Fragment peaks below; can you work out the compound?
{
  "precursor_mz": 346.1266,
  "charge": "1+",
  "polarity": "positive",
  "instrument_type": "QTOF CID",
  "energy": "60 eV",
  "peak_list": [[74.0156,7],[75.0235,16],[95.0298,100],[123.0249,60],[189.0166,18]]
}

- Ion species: [M+H]+
- Formula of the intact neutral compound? C16H18F3NO4
- Propose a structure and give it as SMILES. C1N(C(=O)c2ccccc2OC(F)(F)F)CCOC12CCOCC2
- What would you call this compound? 4-[2-(trifluoromethoxy)benzoyl]-1,9-dioxa-4-azaspiro[5.5]undecane
